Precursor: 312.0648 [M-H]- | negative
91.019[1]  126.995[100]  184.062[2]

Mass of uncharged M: 313.0717
Give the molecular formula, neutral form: C14H16ClNO5
Annotated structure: O=C(O)C1CN(C(=O)CCOc2ccccc2Cl)CCO1
State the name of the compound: 4-[3-(2-chlorophenoxy)propanoyl]morpholine-2-carboxylic acid
MS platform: Bruker timsTOF Pro 2
Which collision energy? 40 eV
Collision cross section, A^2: 169.7
